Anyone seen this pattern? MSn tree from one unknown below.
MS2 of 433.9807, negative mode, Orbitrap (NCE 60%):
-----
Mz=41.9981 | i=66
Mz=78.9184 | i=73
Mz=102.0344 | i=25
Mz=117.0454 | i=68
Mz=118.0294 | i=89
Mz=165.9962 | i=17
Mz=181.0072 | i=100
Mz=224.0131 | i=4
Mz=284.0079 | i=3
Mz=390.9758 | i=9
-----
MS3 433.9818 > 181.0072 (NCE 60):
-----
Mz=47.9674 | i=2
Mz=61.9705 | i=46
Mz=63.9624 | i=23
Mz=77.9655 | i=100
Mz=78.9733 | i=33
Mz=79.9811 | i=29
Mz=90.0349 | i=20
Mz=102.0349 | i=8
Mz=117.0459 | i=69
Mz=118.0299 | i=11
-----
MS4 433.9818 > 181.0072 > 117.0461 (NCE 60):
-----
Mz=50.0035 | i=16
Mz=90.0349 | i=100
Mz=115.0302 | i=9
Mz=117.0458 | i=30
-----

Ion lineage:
C17H13BrN3O4S- -(C10H8BrNO2)-> C7H5N2O2S- -(O2S)-> C7H5N2-
What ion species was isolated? [M-H]-. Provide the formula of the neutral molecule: C17H14BrN3O4S. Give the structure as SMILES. Cc1cc(Br)ccc1CC(=O)NS(=O)(=O)c1cccc(-c2nnco2)c1.
